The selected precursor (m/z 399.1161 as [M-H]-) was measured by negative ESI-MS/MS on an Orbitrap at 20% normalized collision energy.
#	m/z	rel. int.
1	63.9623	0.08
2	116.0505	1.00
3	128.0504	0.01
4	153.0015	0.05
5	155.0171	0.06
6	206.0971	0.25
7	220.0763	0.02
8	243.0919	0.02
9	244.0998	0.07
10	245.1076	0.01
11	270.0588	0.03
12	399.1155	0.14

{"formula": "C24H20N2O2S", "smiles": "c12ccccc1C(c1c[nH]c3ccccc13)N(S(=O)(=O)Cc1ccccc1)C=C2", "name": "IBR2"}
